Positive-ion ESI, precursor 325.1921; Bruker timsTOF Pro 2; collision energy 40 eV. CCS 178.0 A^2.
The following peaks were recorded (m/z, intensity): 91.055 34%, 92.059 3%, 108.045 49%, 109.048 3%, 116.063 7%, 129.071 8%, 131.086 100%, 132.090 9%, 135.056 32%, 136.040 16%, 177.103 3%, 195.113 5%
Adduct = [M+H]+
Candidate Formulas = C14H30Cl2N4 (+0.2 ppm), C18H29O3P (-1.9 ppm), C20H24N2O2 (+3.2 ppm), C15H25ClN6 (+5.9 ppm), C15H24F4N2O (+7.2 ppm); 27 CHNOPSFCl formulas within 10 ppm
Formula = C20H24N2O2
Smiles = CCCN(C(=O)c1cc(C)cc(O)n1)C1CCc2ccccc2C1
